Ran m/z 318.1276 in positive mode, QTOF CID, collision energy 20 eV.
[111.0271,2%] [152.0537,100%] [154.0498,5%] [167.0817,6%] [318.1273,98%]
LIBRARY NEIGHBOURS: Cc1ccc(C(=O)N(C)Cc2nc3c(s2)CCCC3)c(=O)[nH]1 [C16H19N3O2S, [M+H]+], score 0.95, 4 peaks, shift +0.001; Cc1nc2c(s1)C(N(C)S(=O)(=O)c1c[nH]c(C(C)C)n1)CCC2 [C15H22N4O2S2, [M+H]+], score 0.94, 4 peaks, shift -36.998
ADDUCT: [M+H]+
FORMULA: C16H19N3O2S
SMILES: Cc1cc(O)nc(C(=O)N(C)C2CCCc3nc(C)sc32)c1
